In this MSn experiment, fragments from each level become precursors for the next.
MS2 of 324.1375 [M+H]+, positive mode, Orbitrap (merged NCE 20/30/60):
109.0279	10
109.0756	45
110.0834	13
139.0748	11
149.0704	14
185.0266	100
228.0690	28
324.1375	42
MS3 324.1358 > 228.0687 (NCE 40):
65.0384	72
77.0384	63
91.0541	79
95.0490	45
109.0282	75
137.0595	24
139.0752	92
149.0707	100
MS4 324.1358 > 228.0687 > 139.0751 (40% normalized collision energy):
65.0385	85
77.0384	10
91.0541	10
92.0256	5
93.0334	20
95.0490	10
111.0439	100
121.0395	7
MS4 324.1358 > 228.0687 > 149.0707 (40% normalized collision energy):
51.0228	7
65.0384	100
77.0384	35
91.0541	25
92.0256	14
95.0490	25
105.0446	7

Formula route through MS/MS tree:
C15H22N3O3S+ -(C5H8N2)-> C10H14NO3S+
Question: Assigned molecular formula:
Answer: C15H21N3O3S
Question: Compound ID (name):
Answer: N-[(1,5-dimethyl-1H-pyrazol-4-yl)methyl]-4-ethoxy-N-methylbenzenesulfonamide
Question: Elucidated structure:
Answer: CCOc1ccc(S(=O)(=O)N(C)Cc2cnn(C)c2C)cc1
